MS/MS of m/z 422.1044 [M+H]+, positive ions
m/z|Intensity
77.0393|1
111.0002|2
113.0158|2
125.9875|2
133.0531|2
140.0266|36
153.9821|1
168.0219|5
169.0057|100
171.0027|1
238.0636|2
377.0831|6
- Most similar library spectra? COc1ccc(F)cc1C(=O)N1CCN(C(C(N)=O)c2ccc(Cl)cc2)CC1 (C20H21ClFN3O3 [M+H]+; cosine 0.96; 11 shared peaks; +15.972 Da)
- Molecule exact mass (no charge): 421.0960
- Which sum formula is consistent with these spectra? C20H21Cl2N3O3
- Composition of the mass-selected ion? C20H22Cl2N3O3+
- Which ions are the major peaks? 377.0831 C19H19Cl2N2O2+; 169.0057 C8H6ClO2+; 168.0219 C8H7ClNO+; 140.0266 C7H7ClN+
- Candidate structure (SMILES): COc1ccc(Cl)cc1C(=O)N1CCN(C(C(N)=O)c2ccc(Cl)cc2)CC1
- Instrument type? Bruker timsTOF Pro 2
- Collision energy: 40 eV
- Collision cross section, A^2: 202.6
